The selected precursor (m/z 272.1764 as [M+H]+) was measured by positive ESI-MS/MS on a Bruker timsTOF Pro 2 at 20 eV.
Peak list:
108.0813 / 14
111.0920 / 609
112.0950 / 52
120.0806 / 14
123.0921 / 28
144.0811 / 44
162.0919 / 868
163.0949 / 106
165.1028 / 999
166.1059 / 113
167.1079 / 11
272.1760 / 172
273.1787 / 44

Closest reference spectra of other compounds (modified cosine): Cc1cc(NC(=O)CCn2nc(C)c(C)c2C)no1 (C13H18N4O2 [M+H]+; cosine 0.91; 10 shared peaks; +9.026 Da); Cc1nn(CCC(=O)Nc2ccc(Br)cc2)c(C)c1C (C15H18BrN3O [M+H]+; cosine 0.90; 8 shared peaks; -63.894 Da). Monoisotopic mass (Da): 271.1685. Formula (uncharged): C16H21N3O. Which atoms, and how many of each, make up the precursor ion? C16H22N3O+. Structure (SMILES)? Cc1ccc(NC(=O)CCn2nc(C)c(C)c2C)cc1.
